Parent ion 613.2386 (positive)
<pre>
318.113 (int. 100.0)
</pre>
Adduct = [2M+Na]+
Formula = C15H21NO3S
Precursor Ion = C30H42N2NaO6S2+
Fragments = 318.113 C15H21NNaO3S+
Instrument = Bruker timsTOF Pro 2
Collision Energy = 60 eV
Ccs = 238.8
